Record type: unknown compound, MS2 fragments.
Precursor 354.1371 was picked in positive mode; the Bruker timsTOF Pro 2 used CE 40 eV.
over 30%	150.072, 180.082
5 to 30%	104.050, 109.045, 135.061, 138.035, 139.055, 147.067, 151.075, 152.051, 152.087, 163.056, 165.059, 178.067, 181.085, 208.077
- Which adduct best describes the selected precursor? [M+H]+
- Formula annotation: C18H16FN5O2
- Name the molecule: 1-(7-fluoro-3,4-dihydro-2H-1,4-benzoxazin-4-yl)-2-(5-phenyl-2H-1,2,3,4-tetrazol-2-yl)propan-1-one
- Structure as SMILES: CC(C(=O)N1CCOc2cc(F)ccc21)n1nnc(-c2ccccc2)n1
